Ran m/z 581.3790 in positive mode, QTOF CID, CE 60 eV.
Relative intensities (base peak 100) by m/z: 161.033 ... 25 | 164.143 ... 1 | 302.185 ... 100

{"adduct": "[2M+Na]+", "formula": "C15H25N3O2", "smiles": "c1nc(CNC(=O)N2CCCCC2CC(C)C)c(C)o1"}
